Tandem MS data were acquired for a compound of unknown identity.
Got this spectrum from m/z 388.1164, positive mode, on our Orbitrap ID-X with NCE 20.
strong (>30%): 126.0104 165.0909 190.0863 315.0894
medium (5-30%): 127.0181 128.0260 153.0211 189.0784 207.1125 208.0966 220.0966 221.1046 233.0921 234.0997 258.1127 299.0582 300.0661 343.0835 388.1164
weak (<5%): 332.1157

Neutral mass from [M+H]+: 388.1164 - 1.0073 = 387.1091 Da.
Taking C18H18ClN5O3 from the 65 candidates at 5 ppm (-1.8 ppm error, RDBE 12).
So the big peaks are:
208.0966 C11H14NO3+, loss of C7H5ClN4
190.0863 C11H12NO2+, loss of C7H7ClN4O
165.0909 C10H13O2+, loss of C8H6ClN5O
Cleavage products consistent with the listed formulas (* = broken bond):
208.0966 *C(=O)NCCc1ccc(OC)c(OC)c1
165.0909 *CCc1ccc(OC)c(OC)c1
Structure: COc1ccc(CCNC(=O)c2nnn(-c3ccc(Cl)cc3)n2)cc1OC (C18H18ClN5O3).
